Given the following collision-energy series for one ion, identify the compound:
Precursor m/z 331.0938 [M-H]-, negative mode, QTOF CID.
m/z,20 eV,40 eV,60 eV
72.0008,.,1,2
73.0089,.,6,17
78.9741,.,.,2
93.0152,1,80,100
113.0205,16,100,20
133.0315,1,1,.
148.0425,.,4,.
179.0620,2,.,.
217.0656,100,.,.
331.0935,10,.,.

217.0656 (C8H13N2O3S-) dominates at low energy and 93.0152 (C6H2F-) at high energy.
1. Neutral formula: C14H18F2N2O3S
2. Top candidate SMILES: CC1(CS(=O)(=O)NCCNC(=O)c2c(F)cccc2F)CC1
3. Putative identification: 2,6-difluoro-N-{2-[(1-methylcyclopropyl)methanesulfonamido]ethyl}benzamide
